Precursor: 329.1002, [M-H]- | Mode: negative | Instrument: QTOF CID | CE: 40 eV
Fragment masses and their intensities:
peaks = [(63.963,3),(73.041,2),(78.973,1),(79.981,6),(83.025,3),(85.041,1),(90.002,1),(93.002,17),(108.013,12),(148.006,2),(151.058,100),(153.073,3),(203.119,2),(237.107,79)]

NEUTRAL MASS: 330.1072
PRECURSOR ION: C14H21N2O3S2-
FRAGMENTS: 237.107 C12H17N2OS-, 151.058 C9H11S-, 108.013 C2H6NO2S-, 93.002 C2H5O2S-, 83.025 C3H3N2O-, 79.981 H2NO2S-
FORMULA: C14H22N2O3S2
RDBE: 5
GROUPS: amide, sulfonamide, thiophene
SMILES: CCS(=O)(=O)NCC(=O)NCc1cc2c(s1)CCCCC2
